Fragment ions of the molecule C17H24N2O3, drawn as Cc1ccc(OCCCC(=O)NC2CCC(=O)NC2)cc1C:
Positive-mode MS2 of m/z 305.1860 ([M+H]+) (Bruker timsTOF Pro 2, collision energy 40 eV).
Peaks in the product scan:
m/z 69.0336; y 0.094; assignment C4H5O+,
m/z 70.0659; y 0.069; assignment C4H8N+,
m/z 86.0604; y 1.000; assignment C4H8NO+,
m/z 98.0608; y 0.971; assignment C5H8NO+,
m/z 115.0875; y 0.170; assignment C5H11N2O+,
m/z 123.0818; y 0.060; assignment C8H11O+,
m/z 135.0809; y 0.238; assignment C9H11O+,
m/z 145.1015; y 0.125; assignment C11H13+,
m/z 165.1029; y 0.129; assignment C9H13N2O+,
m/z 166.0870; y 0.071; assignment C9H12NO2+,
m/z 173.0977; y 0.065; assignment C12H13O+,
m/z 183.1133; y 0.283; assignment C9H15N2O2+
